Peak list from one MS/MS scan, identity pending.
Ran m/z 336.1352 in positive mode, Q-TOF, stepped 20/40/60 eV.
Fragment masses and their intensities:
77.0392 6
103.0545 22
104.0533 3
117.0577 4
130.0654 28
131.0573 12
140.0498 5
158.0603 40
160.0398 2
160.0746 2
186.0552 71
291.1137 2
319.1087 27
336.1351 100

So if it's [M+H]+, the molecule itself is 336.1352 - 1.0073 = 335.1279 Da.
Considering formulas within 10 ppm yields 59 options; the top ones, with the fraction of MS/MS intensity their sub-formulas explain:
C17H22NO4P -2.2 ppm, 79%
C19H17N3O3 +2.8 ppm, 89%
C9H15F2N9O3 +4.0 ppm, 89%
C13H18N7O2P +5.9 ppm, 80%
Rather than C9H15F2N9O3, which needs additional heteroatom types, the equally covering C19H17N3O3 is selected (+2.8 ppm, RDBE 13).
Taking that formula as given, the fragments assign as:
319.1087 C19H15N2O3+, loss of ammonia (H3N)
186.0552 C11H8NO2+, loss of C8H10N2O
158.0603 C10H8NO+, loss of C9H10N2O2
140.0498 C10H6N+, loss of C9H12N2O3
130.0654 C9H8N+, loss of C10H10N2O3
103.0545 C8H7+, loss of C11H11N3O3
77.0392 C6H5+, loss of C13H13N3O3; phenyl
Observed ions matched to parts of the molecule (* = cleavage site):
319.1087 *C(=O)c1cccc(NC(=O)c2ccc(-c3ccco3)nc2C)c1C
186.0552 *C(=O)c1ccc(-c2ccco2)nc1C
158.0603 *c1ccc(-c2ccco2)nc1C
Thus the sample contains N-(3-carbamoyl-2-methylphenyl)-6-(furan-2-yl)-2-methylpyridine-3-carboxamide (C19H17N3O3), drawn as Cc1nc(-c2ccco2)ccc1C(=O)Nc1cccc(C(N)=O)c1C.
